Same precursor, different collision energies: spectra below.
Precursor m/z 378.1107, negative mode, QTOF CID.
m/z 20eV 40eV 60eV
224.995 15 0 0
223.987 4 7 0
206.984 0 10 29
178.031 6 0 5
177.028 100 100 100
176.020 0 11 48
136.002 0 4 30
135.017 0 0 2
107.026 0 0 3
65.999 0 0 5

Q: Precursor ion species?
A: [M-H]-
Q: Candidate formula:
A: C15H20F3N3O3S
Q: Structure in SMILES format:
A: c1(C(F)(F)F)cc(O)nc(CS(=O)C(C)C(=O)NC2CCCCC2)n1
